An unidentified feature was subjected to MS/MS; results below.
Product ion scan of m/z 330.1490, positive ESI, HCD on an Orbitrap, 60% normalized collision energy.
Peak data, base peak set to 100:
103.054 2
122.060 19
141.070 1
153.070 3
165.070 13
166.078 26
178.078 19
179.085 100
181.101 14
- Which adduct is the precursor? [M+H]+
- Chemical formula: C22H19NO2
- SMILES: COc1ccc(NC(=O)C2(C)c3ccccc3-c3ccccc32)cc1
- State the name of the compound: N-(4-methoxyphenyl)-9-methyl-9H-fluorene-9-carboxamide
